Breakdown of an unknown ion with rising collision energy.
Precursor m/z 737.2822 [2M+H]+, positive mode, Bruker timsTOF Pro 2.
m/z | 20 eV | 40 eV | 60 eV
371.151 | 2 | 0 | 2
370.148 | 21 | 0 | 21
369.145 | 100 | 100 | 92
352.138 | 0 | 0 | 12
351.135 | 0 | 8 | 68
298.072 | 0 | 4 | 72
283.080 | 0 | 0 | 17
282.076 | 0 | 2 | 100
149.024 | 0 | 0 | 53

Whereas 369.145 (C20H21N2O5+) is the most intense fragment under gentle conditions, 282.076 (C16H12NO4+) prevails under harsh ones.
fragments	369.145 C20H21N2O5+, 351.135 C20H19N2O4+, 298.072 C16H12NO5+, 282.076 C16H12NO4+, 149.024 C8H5O3+
formula	C20H20N2O5
smiles	COc1ccc(C(=O)N2CCCC2)cc1NC(=O)c1ccc(C(=O)O)cc1
